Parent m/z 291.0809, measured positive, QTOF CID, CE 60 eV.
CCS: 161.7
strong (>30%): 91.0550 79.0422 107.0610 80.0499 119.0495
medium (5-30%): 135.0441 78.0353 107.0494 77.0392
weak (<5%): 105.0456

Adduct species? [M+H]+
Which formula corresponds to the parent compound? C14H14N2O3S
Notes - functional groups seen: sulfonamide, benzene ring, pyridine
Structure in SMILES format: CN(c1ccccn1)S(=O)(=O)c1ccc2c(c1)CCO2
